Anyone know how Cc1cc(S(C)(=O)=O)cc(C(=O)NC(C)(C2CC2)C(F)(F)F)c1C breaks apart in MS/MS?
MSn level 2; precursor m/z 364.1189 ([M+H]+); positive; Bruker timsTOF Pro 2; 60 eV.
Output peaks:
73.0454[12.8] 77.0200[22.4](C3H3F2+) 77.0391[48.8](C6H5+) 91.0551[100.0] 97.0456[60.5] 103.0551[27.7] 104.0630[33.7] 105.0703[34.9](C8H9+) 106.0785[47.4] 107.0853[26.4](C8H11+) 117.0555[15.2] 121.0658[90.4] 132.0818[11.1] 133.0658[13.5] 183.0484[42.9] 211.0435[12.4](C10H11O3S+)
Ion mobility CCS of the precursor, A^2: 183.4
